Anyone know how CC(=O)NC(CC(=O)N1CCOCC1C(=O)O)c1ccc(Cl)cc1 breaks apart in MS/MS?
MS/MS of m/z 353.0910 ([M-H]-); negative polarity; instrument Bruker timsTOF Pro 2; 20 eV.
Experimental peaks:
intense, 30-100%: 181.006 250.064 353.092
moderate, 5-30%: 128.072 130.051 240.044 309.102
faint, 0-5%: 180.019
Collision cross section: 181.0
